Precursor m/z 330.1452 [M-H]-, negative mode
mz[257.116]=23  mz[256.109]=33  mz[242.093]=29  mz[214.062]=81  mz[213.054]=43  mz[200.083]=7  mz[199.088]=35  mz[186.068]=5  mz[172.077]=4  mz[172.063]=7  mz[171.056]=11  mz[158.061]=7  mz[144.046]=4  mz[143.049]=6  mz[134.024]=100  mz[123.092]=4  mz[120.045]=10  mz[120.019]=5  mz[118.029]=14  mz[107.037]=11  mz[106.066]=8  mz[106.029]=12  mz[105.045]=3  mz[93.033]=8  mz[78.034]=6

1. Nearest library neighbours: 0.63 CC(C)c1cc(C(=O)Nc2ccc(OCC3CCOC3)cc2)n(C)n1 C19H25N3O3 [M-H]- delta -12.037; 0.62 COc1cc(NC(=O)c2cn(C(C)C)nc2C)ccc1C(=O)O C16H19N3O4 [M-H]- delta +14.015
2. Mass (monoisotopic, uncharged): 331.1532
3. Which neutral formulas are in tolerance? C17H21N3O4 (-2.2 ppm), C17H24ClF2NO (+3.1 ppm), C13H28F2NO2PS (-6.5 ppm), C10H21ClF3N7 (+7.8 ppm), C15H18FN7O (-9.7 ppm); 45 CHNOPSFCl formulas within 10 ppm
4. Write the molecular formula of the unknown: C17H21N3O4
5. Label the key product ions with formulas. 256.109 C14H14N3O2-; 242.093 C13H12N3O2-; 199.088 C12H11N2O-; 134.024 C7H4NO2-; 120.045 C7H6NO-; 118.029 C7H4NO-; 106.066 C7H8N-; 93.033 C6H5O-
6. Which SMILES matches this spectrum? Cc1nn(C(C)C)cc1C(=O)N(C)c1ccc(OCC(=O)O)cc1
7. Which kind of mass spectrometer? Bruker timsTOF Pro 2
8. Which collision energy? 60 eV
9. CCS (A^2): 179.6
